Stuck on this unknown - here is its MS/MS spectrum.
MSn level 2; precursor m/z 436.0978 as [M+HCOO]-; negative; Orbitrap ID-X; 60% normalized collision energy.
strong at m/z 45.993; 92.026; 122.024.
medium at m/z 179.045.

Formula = C21H17N3O3S
Smiles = CN(C(=O)c1cccc([N+](=O)[O-])c1)C(c1cccs1)c1c[nH]c2ccccc12
